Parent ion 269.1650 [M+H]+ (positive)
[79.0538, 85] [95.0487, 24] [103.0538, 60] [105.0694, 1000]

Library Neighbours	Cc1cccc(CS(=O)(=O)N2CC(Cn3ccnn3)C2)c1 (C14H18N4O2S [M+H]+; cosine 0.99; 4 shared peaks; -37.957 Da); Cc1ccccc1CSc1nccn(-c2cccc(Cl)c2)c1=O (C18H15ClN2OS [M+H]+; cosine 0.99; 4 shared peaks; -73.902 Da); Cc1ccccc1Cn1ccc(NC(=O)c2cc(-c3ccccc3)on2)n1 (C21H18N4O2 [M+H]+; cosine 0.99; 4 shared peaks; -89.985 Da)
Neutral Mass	268.1576
Candidate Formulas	C9H22ClFN6 (-0.5 ppm), C17H20N2O (+0.6 ppm), C9H24N4O3S (+3.0 ppm), C14H21FN2O2 (-3.7 ppm); 5 CHNOPSFCl formulas within 5 ppm
Formula	C17H20N2O
Class	Benzene and substituted derivatives
Groups	urea; benzene ring
Name	1,3-Diphenethylurea
Smiles	O=C(NCCc1ccccc1)NCCc1ccccc1
Instrument	Orbitrap ID-X
Collision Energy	NCE 60%
